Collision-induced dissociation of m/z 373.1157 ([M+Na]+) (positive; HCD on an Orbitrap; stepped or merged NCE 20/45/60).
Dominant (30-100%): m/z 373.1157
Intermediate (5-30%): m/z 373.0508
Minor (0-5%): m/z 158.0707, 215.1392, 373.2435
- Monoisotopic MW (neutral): 350.1267
- Top-ranked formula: C20H18N2O4
- Assign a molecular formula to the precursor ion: C20H18N2NaO4+
- SMILES: CCOC(=O)COc1ccccc1C(=O)c1cnn(-c2ccccc2)c1
